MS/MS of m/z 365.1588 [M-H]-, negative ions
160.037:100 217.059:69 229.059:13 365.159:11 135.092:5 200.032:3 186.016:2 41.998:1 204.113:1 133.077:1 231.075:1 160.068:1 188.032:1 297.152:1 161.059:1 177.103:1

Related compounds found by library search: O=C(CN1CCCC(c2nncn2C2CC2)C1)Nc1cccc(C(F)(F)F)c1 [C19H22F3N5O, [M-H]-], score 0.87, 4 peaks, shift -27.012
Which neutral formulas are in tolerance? C17H32Cl2N2S (-0.7 ppm), C18H21F3N4O (-1.8 ppm), C10H23ClN10O3 (+4.8 ppm); 35 CHNOPSFCl formulas within 5 ppm
Which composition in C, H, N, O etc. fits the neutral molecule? C18H21F3N4O
Precursor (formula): C18H20F3N4O-
Formula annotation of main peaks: 160.037 C7H5F3N-, 135.092 C8H11N2-
Double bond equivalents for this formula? 9
Identify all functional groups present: amide; tertiary amine; benzene ring; piperidine; pyrazole; trifluoromethyl
Translate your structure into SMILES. Cn1nccc1C1CCCN(CC(=O)Nc2cccc(C(F)(F)F)c2)C1
Which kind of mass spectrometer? Orbitrap ID-X
Which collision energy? NCE 45%
